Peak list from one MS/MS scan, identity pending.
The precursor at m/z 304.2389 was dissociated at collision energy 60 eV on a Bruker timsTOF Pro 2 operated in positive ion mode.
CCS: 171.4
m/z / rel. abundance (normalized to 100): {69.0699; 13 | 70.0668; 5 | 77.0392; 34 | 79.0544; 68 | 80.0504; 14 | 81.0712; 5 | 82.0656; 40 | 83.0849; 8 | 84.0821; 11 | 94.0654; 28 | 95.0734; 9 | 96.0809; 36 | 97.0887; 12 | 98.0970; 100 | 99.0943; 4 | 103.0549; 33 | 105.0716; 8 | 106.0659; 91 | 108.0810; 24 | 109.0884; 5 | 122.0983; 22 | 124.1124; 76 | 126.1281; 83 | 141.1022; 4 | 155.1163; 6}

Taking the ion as [M+H]+, the neutral mass is 304.2389 - 1.0073 = 303.2316 Da.
Accurate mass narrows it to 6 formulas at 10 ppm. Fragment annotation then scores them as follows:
C18H29N3O +1.9 ppm, 95%
C15H30FN3O2 -1.9 ppm, 60%
C16H34NO2P -3.6 ppm, 54%
C11H26FN9 +6.9 ppm, 73%
C15H33N3OS -9.3 ppm, 54%
With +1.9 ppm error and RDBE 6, C18H29N3O fits the fragments better than the alternatives.
Observed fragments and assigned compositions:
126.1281 C8H16N+, loss of C10H14N2O
124.1124 C8H14N+, loss of C10H16N2O
106.0659 C7H8N+, loss of C11H22N2O
98.0970 C6H12N+, loss of C12H18N2O
96.0809 C6H10N+, loss of C12H20N2O
82.0656 C5H8N+, loss of C13H22N2O
79.0544 C6H7+, loss of C12H23N3O
Product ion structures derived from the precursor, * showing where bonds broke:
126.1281 *C1CCN(CC)CC1C
124.1124 *C1CCN(CC)CC1C
106.0659 *C(N)c1ccccc1
96.0809 *C1CCN(*)CC1C
Our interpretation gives 3-amino-N-(1-ethyl-3-methylpiperidin-4-yl)-N-methyl-3-phenylpropanamide (C18H29N3O): CN(C(=O)CC(N)c1ccccc1)C1CCN(CC)CC1C
